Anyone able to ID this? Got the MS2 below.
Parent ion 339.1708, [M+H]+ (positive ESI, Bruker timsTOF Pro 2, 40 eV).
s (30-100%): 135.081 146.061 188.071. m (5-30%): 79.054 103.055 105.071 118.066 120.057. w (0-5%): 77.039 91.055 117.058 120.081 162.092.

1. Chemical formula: C20H22N2O3
2. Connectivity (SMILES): c1(OC)ccc(CCNC(=O)c2ccc3c(c2)CCN3C(C)=O)cc1
